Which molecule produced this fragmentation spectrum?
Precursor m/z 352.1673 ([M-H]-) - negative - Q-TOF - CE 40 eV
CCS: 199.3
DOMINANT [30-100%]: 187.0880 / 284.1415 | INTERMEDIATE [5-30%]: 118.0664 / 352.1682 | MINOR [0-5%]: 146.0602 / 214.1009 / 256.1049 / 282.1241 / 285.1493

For [M-H]- the neutral molecule weighs 352.1673 + 1.0073 = 353.1746.
Only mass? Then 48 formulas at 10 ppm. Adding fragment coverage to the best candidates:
C20H23N3O3 +1.8 ppm, 99%
C18H28NO4P -2.9 ppm, 100%
C15H24ClN7O +4.2 ppm, 99%
C14H24N7O2P +4.7 ppm, 99%
C13H20FN9O2 +6.2 ppm, 99%
Fragment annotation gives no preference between C20H23N3O3 and C18H28NO4P; C20H23N3O3 is the formula (+1.8 ppm, RDBE 11).
Assign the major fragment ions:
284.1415 C16H18N3O2-, loss of C4H4O
187.0880 C11H11N2O-, loss of C9H11NO2
118.0664 C8H8N-, loss of C12H14N2O3
Substructure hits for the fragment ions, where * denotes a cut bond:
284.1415 *N1CCCC1C(=O)Nc1ccc(-c2nc(C)c(C)o2)cc1
187.0880 *Nc1ccc(-c2nc(C)c(C)o2)cc1
On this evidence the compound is 1-cyclopropanecarbonyl-N-[4-(4,5-dimethyl-1,3-oxazol-2-yl)phenyl]pyrrolidine-2-carboxamide (C20H23N3O3), SMILES Cc1nc(-c2ccc(NC(=O)C3CCCN3C(=O)C3CC3)cc2)oc1C.
Isomeric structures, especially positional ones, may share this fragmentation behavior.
